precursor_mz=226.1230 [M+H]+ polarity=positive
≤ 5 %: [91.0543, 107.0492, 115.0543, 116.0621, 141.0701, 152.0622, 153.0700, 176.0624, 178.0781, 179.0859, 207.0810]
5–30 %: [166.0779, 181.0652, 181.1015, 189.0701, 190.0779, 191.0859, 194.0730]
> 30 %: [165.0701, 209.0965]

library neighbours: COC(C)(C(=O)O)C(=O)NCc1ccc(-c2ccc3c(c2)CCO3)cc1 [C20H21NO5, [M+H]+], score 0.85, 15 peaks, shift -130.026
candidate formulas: C7H17ClFN5 (+0.3 ppm), C15H15NO (+1.6 ppm), C5H13F2N7O (+3.4 ppm), C12H16FNO2 (-3.5 ppm), C7H19N3O3S (+4.5 ppm)
formula: C15H15NO
fragments: 209.0965 C15H13O+, 194.0730 C14H10O+, 165.0701 C13H9+
smiles: NC1CC1c1ccc(-c2cccc(O)c2)cc1
name: OG-L002
instrument: Orbitrap ID-X
collision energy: NCE 15/20/60 merged
